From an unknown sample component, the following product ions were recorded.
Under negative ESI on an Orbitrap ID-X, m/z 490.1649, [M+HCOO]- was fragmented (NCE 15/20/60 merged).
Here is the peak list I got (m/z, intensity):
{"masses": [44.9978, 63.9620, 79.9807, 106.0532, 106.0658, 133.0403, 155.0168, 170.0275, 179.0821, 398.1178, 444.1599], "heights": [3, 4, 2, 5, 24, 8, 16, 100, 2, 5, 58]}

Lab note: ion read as [M+HCOO]-, so M = 490.1649 - 44.9982 = 445.1667 Da.
Of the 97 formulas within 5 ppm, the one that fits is C22H27N3O5S (-1.0 ppm, RDBE 11).
My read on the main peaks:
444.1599 C22H26N3O5S-, loss of formic acid from the adduct (CH2O2)
170.0275 C7H8NO2S-, loss of C16H20N2O5
155.0168 C7H7O2S-, loss of C16H21N3O5
133.0403 C7H5N2O-, loss of C16H23NO6S
106.0658 C7H8N-, loss of C16H20N2O7S
Fragment-to-structure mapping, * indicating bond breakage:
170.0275 *N(*)S(=O)(=O)c1ccc(C)cc1
155.0168 *S(=O)(=O)c1ccc(C)cc1
Verdict: CCOC(=O)Nc1ccc(NC(=O)C2CCN(S(=O)(=O)c3ccc(C)cc3)CC2)cc1 (formula C22H27N3O5S).
